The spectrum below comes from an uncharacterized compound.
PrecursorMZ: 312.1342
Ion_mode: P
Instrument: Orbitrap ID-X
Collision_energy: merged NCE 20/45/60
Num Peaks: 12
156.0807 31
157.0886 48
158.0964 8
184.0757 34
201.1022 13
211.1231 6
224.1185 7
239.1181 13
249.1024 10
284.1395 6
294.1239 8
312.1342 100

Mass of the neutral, [M+H]+ basis: 312.1342 - 1.0073 = 311.1269 Da
Mass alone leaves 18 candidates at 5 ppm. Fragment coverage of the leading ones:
C17H17N3O3 -0.2 ppm, 100%
C8H19FN7O3P -0.6 ppm, 100%
C11H18N7O2P +3.1 ppm, 87%
C10H14FN9O2 +4.7 ppm, 87%
Candidate C17H17N3O3 preferred (-0.2 ppm, RDBE 11); candidates such as C8H19FN7O3P achieve the same coverage only with more heteroatom kinds.
Fragment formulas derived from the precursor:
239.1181 C15H15N2O+, loss of C2H3NO2
201.1022 C12H13N2O+, loss of C5H5NO2
184.0757 C12H10NO+, loss of C5H8N2O2
157.0886 C11H11N+, loss of C6H7N2O3
156.0807 C11H10N+, loss of C6H8N2O3
Observed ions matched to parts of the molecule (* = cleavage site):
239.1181 *CCC(*)NC(=O)c1cc(C)nc2ccc(C)cc12
201.1022 *NC(=O)c1cc(C)nc2ccc(C)cc12
184.0757 *C(=O)c1cc(C)nc2ccc(C)cc12
157.0886 *c1cc(C)nc2ccc(C)cc12
Candidate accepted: Cc1ccc2nc(C)cc(C(=O)NC3CCC(=O)NC3=O)c2c1, C17H17N3O3.
